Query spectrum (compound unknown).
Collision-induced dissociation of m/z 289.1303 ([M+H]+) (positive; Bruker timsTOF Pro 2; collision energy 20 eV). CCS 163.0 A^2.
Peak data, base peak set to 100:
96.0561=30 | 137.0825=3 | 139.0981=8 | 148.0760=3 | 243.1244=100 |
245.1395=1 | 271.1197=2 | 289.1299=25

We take [M+H]+, so the intact neutral weighs 289.1303 - 1.0073 = 288.1230 Da.
Exam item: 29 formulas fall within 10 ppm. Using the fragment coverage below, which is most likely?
C11H17FN4O4 -1.2 ppm, 100%
C14H16N4O3 +2.7 ppm, 100%
C12H21N2O4P -3.0 ppm, 100%
C12H13FN8 -5.9 ppm, 98%
C8H17N8O2P +6.3 ppm, 100%
Fragment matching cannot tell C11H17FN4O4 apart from C14H16N4O3; the correct formula is C14H16N4O3 (+2.7 ppm, RDBE 9).
Main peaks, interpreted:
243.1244 C13H15N4O+, loss of formic acid (or H2O + CO) (CH2O2)
148.0760 C9H10NO+, loss of C5H7N3O2
139.0981 C6H11N4+, loss of C8H6O3
137.0825 C6H9N4+, loss of C8H8O3
96.0561 C4H6N3+, loss of C10H11NO3
Assign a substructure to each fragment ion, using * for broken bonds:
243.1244 *C1c2ccccc2OCCN1Cc1cnn(C)n1
148.0760 *C1c2ccccc2OCCN1*
139.0981 *CCN(*)Cc1cnn(C)n1
137.0825 *CCN(*)Cc1cnn(C)n1
Identification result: 4-[(2-methyl-2H-1,2,3-triazol-4-yl)methyl]-2,3,4,5-tetrahydro-1,4-benzoxazepine-5-carboxylic acid (C14H16N4O3) with SMILES Cn1ncc(CN2CCOc3ccccc3C2C(=O)O)n1.
